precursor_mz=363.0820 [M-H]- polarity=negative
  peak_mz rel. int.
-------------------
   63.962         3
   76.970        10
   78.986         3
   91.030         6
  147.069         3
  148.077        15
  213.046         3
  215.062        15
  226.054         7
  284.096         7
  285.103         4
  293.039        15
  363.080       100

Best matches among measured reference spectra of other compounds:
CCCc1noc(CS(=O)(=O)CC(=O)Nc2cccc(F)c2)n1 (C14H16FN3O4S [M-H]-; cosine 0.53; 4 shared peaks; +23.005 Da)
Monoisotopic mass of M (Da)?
364.0893
Formulas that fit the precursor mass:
C17H17FN2O4S (-0.1 ppm), C10H17FN8O2S2 (-2.0 ppm), C12H20F4N2O2S2 (-2.6 ppm), C18H18F2N2S2 (+3.7 ppm), C11H13N10O3P (-4.7 ppm); 71 CHNOPSFCl formulas within 5 ppm
Give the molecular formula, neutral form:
C17H17FN2O4S
Determine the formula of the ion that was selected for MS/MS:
C17H16FN2O4S-
Assigned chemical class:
Benzoxazinones
Annotated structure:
CC1(C)Oc2cc(NS(C)(=O)=O)ccc2N(c2ccc(F)cc2)C1=O
Instrument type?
Orbitrap ID-X
Collision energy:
stepped or merged NCE 20/45/60
